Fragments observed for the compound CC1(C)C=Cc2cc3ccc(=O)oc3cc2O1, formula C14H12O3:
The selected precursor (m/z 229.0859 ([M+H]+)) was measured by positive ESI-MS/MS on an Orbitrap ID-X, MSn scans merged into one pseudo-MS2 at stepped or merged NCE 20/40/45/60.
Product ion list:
HIGH [30-100%]	213.055 / 229.086
MID [5-30%]	115.054 / 128.062 / 129.070 / 155.085 / 157.065 / 185.060 / 211.075 / 214.063
LOW [0-5%]	68.997 / 131.049
